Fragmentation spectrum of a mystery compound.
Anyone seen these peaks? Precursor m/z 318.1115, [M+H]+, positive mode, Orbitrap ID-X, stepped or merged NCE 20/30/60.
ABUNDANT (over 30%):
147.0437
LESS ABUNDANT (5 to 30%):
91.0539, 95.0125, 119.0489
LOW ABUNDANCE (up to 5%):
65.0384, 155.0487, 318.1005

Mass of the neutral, [M+H]+ basis: 318.1115 - 1.0073 = 317.1042 Da
Accurate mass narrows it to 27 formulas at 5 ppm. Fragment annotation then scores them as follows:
C14H16N5O2P +0.2 ppm, 100%
C15H16ClN5O -0.4 ppm, 100%
C20H15NO3 -3.1 ppm, 100%
Equal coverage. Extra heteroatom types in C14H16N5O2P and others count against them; C20H15NO3 stands (-3.1 ppm, RDBE 14).
Diagnostic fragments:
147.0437 C9H7O2+, loss of C11H9NO
119.0489 C8H7O+, loss of C12H9NO2
91.0539 C7H7+, loss of C13H9NO3
The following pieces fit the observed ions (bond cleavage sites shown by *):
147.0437 *Cc1ccc(-c2ccoc2)o1
Pretty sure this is N-([2,3'-bifuran]-5-ylmethyl)-1-naphthamide, C20H15NO3, SMILES O=C(NCc1ccc(-c2ccoc2)o1)c1cccc2ccccc12.
